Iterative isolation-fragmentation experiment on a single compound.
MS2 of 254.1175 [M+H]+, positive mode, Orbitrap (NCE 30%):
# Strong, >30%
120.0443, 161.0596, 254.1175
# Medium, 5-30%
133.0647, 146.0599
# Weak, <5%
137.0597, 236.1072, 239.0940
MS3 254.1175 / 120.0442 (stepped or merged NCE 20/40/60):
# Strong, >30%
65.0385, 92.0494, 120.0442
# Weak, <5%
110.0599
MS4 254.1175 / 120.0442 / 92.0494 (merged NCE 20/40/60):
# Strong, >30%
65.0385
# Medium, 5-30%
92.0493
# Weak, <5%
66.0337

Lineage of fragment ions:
C16H16NO2+, minus C9H10O gives C7H6NO+, minus CO gives C6H6N+
Predicted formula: C16H15NO2. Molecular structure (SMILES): COc1ccc(C=CC(=O)c2ccc(N)cc2)cc1.
